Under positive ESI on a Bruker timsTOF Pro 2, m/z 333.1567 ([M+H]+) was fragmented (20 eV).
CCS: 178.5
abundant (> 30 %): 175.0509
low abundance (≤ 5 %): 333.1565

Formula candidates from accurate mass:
C10H26Cl2N6O2 (0.0 ppm), C16H26ClFN2S (+1.5 ppm), C16H20N4O4 (+2.9 ppm), C10H22F2N4O6 (-4.0 ppm), C21H20N2O2 (-9.2 ppm); 47 CHNOPSFCl formulas within 10 ppm
Which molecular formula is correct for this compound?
C16H20N4O4
Assigned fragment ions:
175.0509 C9H7N2O2+
What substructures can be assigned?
amide; methoxy; carbamate; pyridine; pyrrolidine; pyrazole
Structure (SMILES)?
O(C(=O)N(C)C)C1CCN(C(=O)c2cnn3cccc(OC)c23)C1
Name:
1-{4-methoxypyrazolo[1,5-a]pyridine-3-carbonyl}pyrrolidin-3-yl N,N-dimethylcarbamate
